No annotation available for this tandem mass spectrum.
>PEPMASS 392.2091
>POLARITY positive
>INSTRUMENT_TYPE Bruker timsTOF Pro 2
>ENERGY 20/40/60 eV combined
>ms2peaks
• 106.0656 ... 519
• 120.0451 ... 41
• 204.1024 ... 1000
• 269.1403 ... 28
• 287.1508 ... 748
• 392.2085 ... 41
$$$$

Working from [M+H]+: M = 392.2091 - 1.0073 = 391.2018 Da.
Formula: C22H25N5O2, +2.6 ppm, RDBE 13 (one of 63 candidates at 10 ppm).
Fragment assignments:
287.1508 C15H19N4O2+, loss of C7H7N
204.1024 C12H14NO2+, loss of C10H12N4
120.0451 C7H6NO+, loss of C15H20N4O
106.0656 C7H8N+, loss of C15H18N4O2
Suggested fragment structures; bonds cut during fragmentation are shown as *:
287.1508 *n1ccc(NC(=O)c2cc3c([nH]c2=O)CCC(C)(C)C3)n1
204.1024 *C(=O)c1cc2c([nH]c1=O)CCC(C)(C)C2
106.0656 *CCc1ccncc1
In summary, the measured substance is CC1(C)CCc2[nH]c(=O)c(C(=O)Nc3ccn(CCc4ccncc4)n3)cc2C1, of composition C22H25N5O2.
